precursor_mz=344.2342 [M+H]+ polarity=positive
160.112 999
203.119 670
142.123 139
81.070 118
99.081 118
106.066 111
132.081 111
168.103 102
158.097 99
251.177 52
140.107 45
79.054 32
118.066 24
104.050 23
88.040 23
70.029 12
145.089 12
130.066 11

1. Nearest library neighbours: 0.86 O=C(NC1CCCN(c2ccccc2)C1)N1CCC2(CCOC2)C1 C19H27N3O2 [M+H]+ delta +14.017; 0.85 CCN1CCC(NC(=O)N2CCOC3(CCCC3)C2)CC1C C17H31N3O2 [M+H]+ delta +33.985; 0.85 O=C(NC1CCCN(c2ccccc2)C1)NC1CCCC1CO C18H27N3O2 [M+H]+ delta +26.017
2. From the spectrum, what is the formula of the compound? C20H29N3O2
3. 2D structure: O=C(NC1CCN(c2ccccc2)CC1)N1CCOC2(CCCC2)C1
4. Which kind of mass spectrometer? Bruker timsTOF Pro 2
5. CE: 40 eV
6. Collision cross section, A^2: 186.5
